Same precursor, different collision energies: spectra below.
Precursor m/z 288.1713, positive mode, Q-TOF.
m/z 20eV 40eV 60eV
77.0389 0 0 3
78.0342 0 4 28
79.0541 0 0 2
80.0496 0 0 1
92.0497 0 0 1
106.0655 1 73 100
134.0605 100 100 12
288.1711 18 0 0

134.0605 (C8H8NO+) is most intense at low collision energy but is overtaken by 106.0655 (C7H8N+) at high collision energy.
Question: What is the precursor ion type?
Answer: [M+H]+
Question: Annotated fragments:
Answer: 134.0605 C8H8NO+; 106.0655 C7H8N+; 78.0342 C5H4N+
Question: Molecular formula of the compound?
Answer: C16H21N3O2
Question: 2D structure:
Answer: O=C1CN(C(=O)CCc2ccccn2)C2CCCCC2N1
